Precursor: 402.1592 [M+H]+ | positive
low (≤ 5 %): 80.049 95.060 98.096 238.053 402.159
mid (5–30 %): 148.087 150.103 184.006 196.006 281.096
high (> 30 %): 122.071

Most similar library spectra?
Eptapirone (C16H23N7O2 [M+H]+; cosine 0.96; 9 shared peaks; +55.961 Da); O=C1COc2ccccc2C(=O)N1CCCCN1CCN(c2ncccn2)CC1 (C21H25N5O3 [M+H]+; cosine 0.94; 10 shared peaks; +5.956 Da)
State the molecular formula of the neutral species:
C19H23N5O3S
Ion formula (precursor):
C19H24N5O3S+
What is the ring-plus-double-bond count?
11
Candidate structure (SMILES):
O=C1c2ccccc2S(=O)(=O)N1CCCCN1CCN(c2ncccn2)CC1
Compound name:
Ipsapirone
Which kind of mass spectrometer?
Orbitrap ID-X
Which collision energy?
NCE 45%
